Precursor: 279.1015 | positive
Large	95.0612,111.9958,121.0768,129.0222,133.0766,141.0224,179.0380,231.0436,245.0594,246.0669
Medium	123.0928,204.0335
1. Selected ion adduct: [M+H]+
2. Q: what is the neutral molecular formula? C13H15ClN4O
3. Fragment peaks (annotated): 133.0766 C8H9N2+, 111.9958 C5H3ClN+, 95.0612 C5H7N2+
4. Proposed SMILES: Cn1cc(C2OCCC2Nc2ncccc2Cl)cn1
5. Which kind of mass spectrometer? Bruker timsTOF Pro 2
6. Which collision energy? 40 eV
7. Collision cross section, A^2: 161.3
